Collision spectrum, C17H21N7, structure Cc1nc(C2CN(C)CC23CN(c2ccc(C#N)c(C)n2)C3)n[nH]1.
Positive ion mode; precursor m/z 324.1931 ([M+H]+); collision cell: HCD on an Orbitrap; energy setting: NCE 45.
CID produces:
<mz>44.049 58.065 84.055 96.080 108.081 134.071 136.087 146.071 148.087 160.087 179.129 196.087</mz>
<relInt>20.4 14.5 11.4 21.4 19.7 24.7 31.5 50.7 100.0 14.5 38.8 13.2</relInt>
<annotation>"C2H6N+" "C3H8N+" "C3H6N3+" "C6H10N+" "C7H10N+" "C7H8N3+" "C7H10N3+" "C8H8N3+" "C8H10N3+" "C9H10N3+" "C9H15N4+" "C12H10N3+"</annotation>
